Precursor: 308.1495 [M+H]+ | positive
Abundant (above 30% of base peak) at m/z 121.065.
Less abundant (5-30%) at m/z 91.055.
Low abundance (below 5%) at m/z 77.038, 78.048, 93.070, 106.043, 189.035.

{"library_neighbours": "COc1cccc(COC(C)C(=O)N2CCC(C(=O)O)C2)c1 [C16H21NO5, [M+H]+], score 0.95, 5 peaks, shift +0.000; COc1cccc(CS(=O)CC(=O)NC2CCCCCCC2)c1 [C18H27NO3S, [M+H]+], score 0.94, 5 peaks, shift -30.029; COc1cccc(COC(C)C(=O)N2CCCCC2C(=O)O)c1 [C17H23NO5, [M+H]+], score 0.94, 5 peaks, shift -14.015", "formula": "C16H21NO5", "fragments": "121.065 C8H9O+, 91.055 C7H7+, 77.038 C6H5+", "smiles": "COc1cccc(COC(C)C(=O)N2CCCC2C(=O)O)c1", "instrument": "Bruker timsTOF Pro 2", "collision_energy": "40 eV", "ccs": "164.6"}
